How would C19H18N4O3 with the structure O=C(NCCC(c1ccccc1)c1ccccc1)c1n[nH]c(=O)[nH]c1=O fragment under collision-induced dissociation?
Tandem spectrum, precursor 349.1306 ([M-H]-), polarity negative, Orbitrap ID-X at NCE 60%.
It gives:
+++ [30-100%] | 41.0028 [C2HO-] / 41.9980 [CNO-]
++ [5-30%] | 40.0188 [C2H2N-] / 112.0146 [C3H2N3O2-] / 167.0858 [C13H11-] / 205.1015
+ [0-5%] | 165.0704 [C13H9-]
